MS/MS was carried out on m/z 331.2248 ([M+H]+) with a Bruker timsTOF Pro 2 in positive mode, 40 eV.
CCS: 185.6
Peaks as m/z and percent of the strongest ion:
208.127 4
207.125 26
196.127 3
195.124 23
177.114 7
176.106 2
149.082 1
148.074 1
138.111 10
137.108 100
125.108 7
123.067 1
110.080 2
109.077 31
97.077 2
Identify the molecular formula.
C17H26N6O
Functional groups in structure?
alcohol, aniline nitrogen, pyrrolidine, pyrazole, pyrimidine
Predicted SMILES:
CCn1nc(C)c(CNc2cc(N3CCCC3CO)ncn2)c1C
